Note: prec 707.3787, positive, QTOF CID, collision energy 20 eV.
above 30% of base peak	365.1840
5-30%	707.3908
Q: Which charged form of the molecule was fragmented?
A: [2M+Na]+
Q: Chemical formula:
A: C20H26N2O3
